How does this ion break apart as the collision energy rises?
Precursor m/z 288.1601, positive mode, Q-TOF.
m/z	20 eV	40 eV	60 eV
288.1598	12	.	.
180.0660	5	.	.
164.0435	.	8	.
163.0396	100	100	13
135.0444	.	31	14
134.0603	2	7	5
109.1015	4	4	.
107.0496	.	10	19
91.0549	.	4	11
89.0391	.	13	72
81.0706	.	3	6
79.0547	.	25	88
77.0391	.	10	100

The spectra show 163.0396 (C9H7O3+) as the strongest signal at low energy, with 77.0391 (C6H5+) taking its place at high energy.
adduct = [M+H]+
fragments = 163.0396 C9H7O3+; 135.0444 C8H7O2+; 107.0496 C7H7O+; 91.0549 C7H7+; 89.0391 C7H5+; 79.0547 C6H7+; 77.0391 C6H5+
formula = C17H21NO3
smiles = C=C1CCC(CNC(=O)c2cccc(CC(=O)O)c2)CC1
